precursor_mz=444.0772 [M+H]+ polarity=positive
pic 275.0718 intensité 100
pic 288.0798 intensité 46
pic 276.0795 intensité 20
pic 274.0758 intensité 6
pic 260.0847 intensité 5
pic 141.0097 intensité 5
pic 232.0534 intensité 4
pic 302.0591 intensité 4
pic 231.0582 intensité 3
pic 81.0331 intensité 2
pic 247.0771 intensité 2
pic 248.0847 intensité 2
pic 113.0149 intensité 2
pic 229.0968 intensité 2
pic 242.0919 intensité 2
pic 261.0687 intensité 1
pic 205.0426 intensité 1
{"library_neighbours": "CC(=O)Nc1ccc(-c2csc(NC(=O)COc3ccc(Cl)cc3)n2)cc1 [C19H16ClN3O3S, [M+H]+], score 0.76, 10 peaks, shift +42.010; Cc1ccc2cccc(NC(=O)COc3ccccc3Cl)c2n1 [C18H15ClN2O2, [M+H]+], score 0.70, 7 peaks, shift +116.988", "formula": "C21H18ClN3O4S", "smiles": "Cc1sc(NC(=O)COc2ccc(Cl)cc2)nc1-c1ccc2c(c1)NC(=O)C(C)O2", "instrument": "Orbitrap ID-X", "collision_energy": "45% (normalized)"}
